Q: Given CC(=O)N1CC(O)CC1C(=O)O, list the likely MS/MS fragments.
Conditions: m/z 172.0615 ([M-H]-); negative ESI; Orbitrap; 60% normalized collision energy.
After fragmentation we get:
72.0450 / 1000 = C3H6NO-, 41.9981 / 917 = CNO-, 128.0350 / 657 = C5H6NO3-, 130.0505 / 581 = C5H8NO3-, 84.0450 / 341 = C4H6NO-, 82.0294 / 339 = C4H4NO-, 100.0400 / 338 = C4H6NO2-, 71.0134 / 276 = C3H3O2-
